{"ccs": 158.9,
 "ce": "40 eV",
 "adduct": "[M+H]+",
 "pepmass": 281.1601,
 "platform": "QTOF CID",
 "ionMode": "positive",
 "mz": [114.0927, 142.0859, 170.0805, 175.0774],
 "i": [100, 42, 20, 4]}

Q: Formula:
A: C13H20N4O3
Q: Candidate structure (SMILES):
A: CN(C(=O)CN1CCCCC(O)C1=O)c1ccn(C)n1
